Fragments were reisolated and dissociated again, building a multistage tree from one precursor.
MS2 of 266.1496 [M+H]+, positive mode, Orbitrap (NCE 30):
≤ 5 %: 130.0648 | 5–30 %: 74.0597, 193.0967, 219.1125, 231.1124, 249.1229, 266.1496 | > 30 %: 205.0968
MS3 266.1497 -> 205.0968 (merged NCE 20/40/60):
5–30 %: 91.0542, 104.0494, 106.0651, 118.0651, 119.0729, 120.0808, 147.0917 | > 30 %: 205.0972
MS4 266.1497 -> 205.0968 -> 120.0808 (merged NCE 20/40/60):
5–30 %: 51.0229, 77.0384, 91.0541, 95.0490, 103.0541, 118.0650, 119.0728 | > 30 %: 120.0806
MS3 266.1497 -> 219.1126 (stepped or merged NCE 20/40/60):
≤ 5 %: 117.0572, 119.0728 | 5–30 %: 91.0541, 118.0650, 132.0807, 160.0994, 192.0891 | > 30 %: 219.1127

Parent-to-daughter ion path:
C13H20N3O3+ -(C2H7NO)-> C11H13N2O2+ -(C3H3NO2)-> C8H10N+
C13H20N3O3+ -(CH5NO)-> C12H15N2O2+
- What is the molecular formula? C13H19N3O3
- Any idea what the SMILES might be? NCC(O)CNc1ccc(N2CCOCC2=O)cc1
